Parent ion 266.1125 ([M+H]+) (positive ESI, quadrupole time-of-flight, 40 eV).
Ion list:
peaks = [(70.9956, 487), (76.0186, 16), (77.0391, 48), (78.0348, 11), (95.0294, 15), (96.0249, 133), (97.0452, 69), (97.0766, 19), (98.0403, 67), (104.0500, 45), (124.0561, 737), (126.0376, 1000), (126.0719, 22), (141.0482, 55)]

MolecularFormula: C13H16FN3S. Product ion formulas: 141.0482 C6H9N2S+; 126.0376 C6H8NS+; 124.0561 C7H7FN+; 104.0500 C7H6N+; 98.0403 C5H5FN+; 96.0249 C5H3FN+. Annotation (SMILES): CCc1nc(CNC(C)c2cncc(F)c2)cs1.
